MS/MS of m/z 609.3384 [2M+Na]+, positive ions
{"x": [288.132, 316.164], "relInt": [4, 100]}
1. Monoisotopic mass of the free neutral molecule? 293.1739
2. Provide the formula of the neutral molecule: C15H23N3O3
3. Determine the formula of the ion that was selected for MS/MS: C30H46N6NaO6+
4. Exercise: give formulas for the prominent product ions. 316.164 C15H23N3NaO3+; 288.132 C13H19N3NaO3+
5. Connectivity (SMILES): COc1cnc(C(=O)NCC2(C(C)CCO)CCC2)nc1
6. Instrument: Bruker timsTOF Pro 2
7. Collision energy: 60 eV
8. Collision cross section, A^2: 250.9
